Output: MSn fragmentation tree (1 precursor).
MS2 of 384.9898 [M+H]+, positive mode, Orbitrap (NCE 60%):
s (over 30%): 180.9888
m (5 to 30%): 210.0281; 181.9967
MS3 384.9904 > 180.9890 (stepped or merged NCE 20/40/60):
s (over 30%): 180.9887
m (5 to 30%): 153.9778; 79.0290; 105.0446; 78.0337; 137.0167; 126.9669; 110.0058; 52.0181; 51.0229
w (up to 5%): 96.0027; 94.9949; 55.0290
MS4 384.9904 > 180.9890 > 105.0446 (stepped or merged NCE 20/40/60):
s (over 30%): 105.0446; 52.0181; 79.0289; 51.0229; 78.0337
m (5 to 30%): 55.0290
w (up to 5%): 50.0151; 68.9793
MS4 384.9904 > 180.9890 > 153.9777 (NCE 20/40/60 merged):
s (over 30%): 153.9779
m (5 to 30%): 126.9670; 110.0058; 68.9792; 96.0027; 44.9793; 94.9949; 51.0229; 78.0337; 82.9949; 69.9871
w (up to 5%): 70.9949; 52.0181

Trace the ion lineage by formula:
C15H14ClN2O2S3+ -(C8H9ClO2S)-> C7H5N2S2+ -(CHN)-> C6H4NS2+
formula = C15H13ClN2O2S3
smiles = CCSc1nc2ccc(NS(=O)(=O)c3ccccc3Cl)cc2s1
name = 2-CHLORO-N-[2-(ETHYLSULFANYL)-1,3-BENZOTHIAZOL-6-YL]BENZENE-1-SULFONAMIDE
